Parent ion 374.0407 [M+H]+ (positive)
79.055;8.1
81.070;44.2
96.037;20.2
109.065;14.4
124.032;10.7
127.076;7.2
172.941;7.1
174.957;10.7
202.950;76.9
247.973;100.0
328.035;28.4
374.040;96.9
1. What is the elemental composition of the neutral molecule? C15H17BrFNO4
2. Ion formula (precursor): C15H18BrFNO4+
3. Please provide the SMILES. O=C(COc1ccc(Br)cc1F)NC1CCC(C(=O)O)CC1
4. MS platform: Bruker timsTOF Pro 2
5. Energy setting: 20/40/60 eV combined
6. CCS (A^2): 185.2
